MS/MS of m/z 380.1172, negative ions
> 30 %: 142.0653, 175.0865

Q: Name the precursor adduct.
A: [M+Cl]-
Q: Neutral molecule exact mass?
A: 345.1477
Q: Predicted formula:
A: C21H19N3O2
Q: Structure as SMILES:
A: CC(=O)N1CCc2cc(NC(=O)Nc3cccc4ccccc34)ccc21
Q: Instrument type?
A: Orbitrap ID-X
Q: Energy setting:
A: NCE 60
